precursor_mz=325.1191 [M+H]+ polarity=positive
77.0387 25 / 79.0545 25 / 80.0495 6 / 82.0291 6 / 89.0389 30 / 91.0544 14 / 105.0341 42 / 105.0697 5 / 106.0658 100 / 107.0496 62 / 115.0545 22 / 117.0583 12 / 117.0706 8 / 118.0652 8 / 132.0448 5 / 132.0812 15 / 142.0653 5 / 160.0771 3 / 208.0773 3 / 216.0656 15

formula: C18H16N2O4
fragments: 107.0496 C7H7O+, 106.0658 C7H8N+, 105.0341 C7H5O+
diagnostic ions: 105.0341 = benzoyl, 91.0544 = benzyl/tropylium, 77.0387 = phenyl
smiles: O=C(Nc1ccccc1O)c1ccc(CN2C(=O)CCC2=O)cc1
instrument: Bruker timsTOF Pro 2
collision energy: 60 eV
ccs: 183.1
